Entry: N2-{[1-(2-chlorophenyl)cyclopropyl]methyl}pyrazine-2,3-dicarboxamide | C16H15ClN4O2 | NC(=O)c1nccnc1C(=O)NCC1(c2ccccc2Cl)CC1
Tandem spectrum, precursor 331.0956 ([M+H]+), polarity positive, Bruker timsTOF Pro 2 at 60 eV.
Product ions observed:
101.0392  15 <C8H5+>
115.0547  59 <C9H7+>
125.0157  83 <C7H6Cl+>
127.0547  18 <C10H7+>
128.0625  49 <C10H8+>
129.0702  100 <C10H9+>
130.0778  67 <C10H10+>
137.0157  16 <C8H6Cl+>
